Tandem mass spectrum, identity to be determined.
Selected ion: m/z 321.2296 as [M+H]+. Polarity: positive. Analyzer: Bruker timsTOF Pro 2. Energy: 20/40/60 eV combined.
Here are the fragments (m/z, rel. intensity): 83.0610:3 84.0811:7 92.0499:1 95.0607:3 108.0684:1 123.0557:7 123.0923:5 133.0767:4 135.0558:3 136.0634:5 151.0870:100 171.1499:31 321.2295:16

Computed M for [M+H]+: 321.2296 - 1.0073 = 320.2223
10 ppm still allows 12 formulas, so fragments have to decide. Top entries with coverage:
C14H29FN4O3 -0.1 ppm, 24%
C17H28N4O2 +3.4 ppm, 100%
C10H25FN10O +8.2 ppm, 32%
Assigned: C17H28N4O2; ppm error +3.4; rings + double bonds 6.
Explained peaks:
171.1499 C9H19N2O+, loss of C8H10N2O
151.0870 C8H11N2O+, loss of C9H18N2O
123.0923 C7H11N2+, loss of C10H18N2O2
123.0557 C6H7N2O+, loss of C11H22N2O
84.0811 C5H10N+, loss of C12H19N3O2
Pieces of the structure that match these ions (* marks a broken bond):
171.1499 *N1CCC(N2CCOCC2)C1C
151.0870 *C(=O)c1c(C)n[nH]c1C(C)C
123.0923 *c1c(C)n[nH]c1C(C)C
84.0811 *C1CCN(*)C1C
Pretty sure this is 4-[(2R,3R)-2-methyl-1-[3-methyl-5-(propan-2-yl)-1H-pyrazole-4-carbonyl]pyrrolidin-3-yl]morpholine, C17H28N4O2, SMILES Cc1n[nH]c(C(C)C)c1C(=O)N1CCC(N2CCOCC2)C1C.
